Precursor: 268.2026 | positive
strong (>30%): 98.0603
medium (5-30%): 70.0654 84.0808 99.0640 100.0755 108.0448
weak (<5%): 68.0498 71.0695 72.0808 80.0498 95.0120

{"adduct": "[M+H]+", "candidate_formulas": "C7H25N9S (-0.1 ppm), C11H26FN3O3 (-1.9 ppm), C14H25N3O2 (+2.4 ppm), C9H26ClN7 (+5.6 ppm), C7H22FN9O (+8.2 ppm)", "formula": "C14H25N3O2", "fragments": "108.0448 C6H6NO+; 100.0755 C5H10NO+; 98.0603 C5H8NO+; 84.0808 C5H10N+; 70.0654 C4H8N+", "smiles": "C1(=O)CCC(C(=O)NCC(C)CN2CCCC2)N1C", "instrument": "Bruker timsTOF Pro 2", "collision_energy": "60 eV", "ccs": "164.6"}
